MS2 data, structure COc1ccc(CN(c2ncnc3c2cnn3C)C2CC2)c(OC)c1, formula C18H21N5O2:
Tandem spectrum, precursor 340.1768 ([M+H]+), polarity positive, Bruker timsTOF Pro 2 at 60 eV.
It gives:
Mass|Abund (%)|ion
151.0760|19.4|C9H11O2+
121.0654|100.0|C8H9O+
106.0422|8.6|
91.0554|57.3|C7H7+
78.0474|10.9|C6H6+
77.0399|22.8|C6H5+
